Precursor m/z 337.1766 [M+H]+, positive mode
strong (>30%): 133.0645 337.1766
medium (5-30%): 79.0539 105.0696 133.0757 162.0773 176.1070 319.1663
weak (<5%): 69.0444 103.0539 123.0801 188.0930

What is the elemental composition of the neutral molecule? C18H20N6O
What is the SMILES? CCc1ccc(C(=O)NCCNc2cc(-n3cccn3)ncn2)cc1
Which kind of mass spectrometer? Orbitrap ID-X
Energy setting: merged NCE 15/20/60
